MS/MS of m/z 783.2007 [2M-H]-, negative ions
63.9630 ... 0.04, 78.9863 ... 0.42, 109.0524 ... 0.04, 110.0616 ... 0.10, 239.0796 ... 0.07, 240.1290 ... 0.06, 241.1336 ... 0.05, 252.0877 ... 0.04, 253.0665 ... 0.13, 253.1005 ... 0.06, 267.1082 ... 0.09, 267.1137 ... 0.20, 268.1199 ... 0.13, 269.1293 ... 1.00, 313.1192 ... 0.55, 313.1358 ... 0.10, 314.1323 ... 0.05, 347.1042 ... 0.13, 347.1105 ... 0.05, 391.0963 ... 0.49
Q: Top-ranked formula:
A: C18H20N2O6S
Q: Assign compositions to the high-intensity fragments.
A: 313.1192 C17H17N2O4-, 269.1293 C16H17N2O2-, 267.1137 C16H15N2O2-, 110.0616 C6H8NO-, 78.9863 CH3O2S-
Q: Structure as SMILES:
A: S(C)(=O)(=O)N1c2ccc(C(=O)NCc3cc(C(=O)O)c(C)o3)cc2CC1C
Q: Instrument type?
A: Bruker timsTOF Pro 2
Q: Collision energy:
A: 60 eV
Q: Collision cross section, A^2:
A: 266.2
